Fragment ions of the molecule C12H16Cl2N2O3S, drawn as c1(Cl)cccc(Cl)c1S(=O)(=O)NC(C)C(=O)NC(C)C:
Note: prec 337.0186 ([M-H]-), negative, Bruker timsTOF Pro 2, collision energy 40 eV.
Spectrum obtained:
63.963; 0.13
64.970; 0.17
79.958; 0.04
105.996; 0.13
121.991; 0.14
122.029; 0.15
127.087; 0.05
144.960; 0.03
144.963; 0.10
163.055; 0.12
163.061; 0.03
191.050; 1.00
CCS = 168.4
